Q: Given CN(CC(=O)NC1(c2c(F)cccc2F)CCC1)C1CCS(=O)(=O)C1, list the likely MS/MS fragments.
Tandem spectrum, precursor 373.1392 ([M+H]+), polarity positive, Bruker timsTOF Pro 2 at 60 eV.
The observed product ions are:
(162.059 0.14) "C6H12NO2S+";
(139.036 0.05) "C8H5F2+";
(127.036 1.00) "C7H5F2+";
(119.030 0.03) "C8H4F+"
